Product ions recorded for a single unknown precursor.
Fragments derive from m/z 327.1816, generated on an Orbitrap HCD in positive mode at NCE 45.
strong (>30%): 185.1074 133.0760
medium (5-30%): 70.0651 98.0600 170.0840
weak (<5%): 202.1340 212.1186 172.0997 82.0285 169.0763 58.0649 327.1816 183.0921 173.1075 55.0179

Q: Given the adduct [M+H]+, what is the neutral mass? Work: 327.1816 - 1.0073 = 326.1743 Da.
Within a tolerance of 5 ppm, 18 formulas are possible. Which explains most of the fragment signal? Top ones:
C18H22N4O2 +0.1 ppm, 100%
C9H24FN8O2P -0.2 ppm, 82%
C10H26N6O4S +2.1 ppm, 78%
C11H19FN10O +4.9 ppm, 99%
Preferred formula C18H22N4O2 -- +0.1 ppm, RDBE 10, strongest fragment support.
Proposed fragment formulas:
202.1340 C12H16N3+, loss of C6H7NO2
185.1074 C12H13N2+, loss of C6H10N2O2
170.0840 C11H10N2+, loss of C7H13N2O2
133.0760 C8H9N2+, loss of C10H14N2O2
98.0600 C5H8NO+, loss of C13H15N3O
70.0651 C4H8N+, loss of C14H15N3O2; pyrrolinium (proline/pyrrolidine immonium)
Output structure Cn1c(C2CCCN2C(=O)C2CCCC(=O)N2)nc2ccccc21, formula C18H22N4O2.
